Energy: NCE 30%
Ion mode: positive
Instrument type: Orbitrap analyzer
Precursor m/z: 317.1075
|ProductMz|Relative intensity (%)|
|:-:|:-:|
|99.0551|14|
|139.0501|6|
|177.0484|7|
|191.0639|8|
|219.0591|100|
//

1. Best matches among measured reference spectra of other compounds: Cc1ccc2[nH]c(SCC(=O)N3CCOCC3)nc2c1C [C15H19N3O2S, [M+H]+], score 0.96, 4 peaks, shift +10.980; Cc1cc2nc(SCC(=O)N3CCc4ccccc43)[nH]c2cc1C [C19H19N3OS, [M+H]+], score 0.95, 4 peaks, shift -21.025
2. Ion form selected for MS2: [M+H]+
3. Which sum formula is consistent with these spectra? C15H16N4O2S
4. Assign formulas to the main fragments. 219.0591 C11H11N2OS+; 191.0639 C10H11N2S+; 99.0551 C4H7N2O+
5. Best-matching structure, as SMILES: Cc1cc(NC(=O)CSc2nc3cc(C)c(C)cc3[nH]2)no1
